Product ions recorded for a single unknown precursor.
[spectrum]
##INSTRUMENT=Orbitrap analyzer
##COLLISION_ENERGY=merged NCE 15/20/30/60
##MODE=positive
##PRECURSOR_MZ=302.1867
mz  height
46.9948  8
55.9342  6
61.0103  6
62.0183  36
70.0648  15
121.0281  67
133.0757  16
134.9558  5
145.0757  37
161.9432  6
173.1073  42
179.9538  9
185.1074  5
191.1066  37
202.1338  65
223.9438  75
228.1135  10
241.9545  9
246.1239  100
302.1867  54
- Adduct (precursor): [M+H]+
- Suggest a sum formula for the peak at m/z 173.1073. C11H13N2+
- Chemical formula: C17H23N3O2
- Rings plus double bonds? 8
- Identify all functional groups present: carbamate, benzene ring, piperidine, imidazole
- Output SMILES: c1(C2CCCN(C(=O)OC(C)(C)C)C2)nc2ccccc2[nH]1
